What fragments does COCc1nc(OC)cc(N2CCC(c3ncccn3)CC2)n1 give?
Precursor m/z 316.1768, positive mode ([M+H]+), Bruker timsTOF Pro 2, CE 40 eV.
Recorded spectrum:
82.0292 14
107.0611 20 C6H7N2+
119.0613 18 C7H7N2+
123.0560 14 C6H7N2O+
133.0769 26 C8H9N2+
145.0769 25 C9H9N2+
152.0826 37 C7H10N3O+
162.1033 100 C9H12N3+
178.0982 21 C9H12N3O+
256.1198 25 C13H14N5O+
284.1510 41 C15H18N5O+
316.1776 47 C16H22N5O2+
CCS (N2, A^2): 178.7
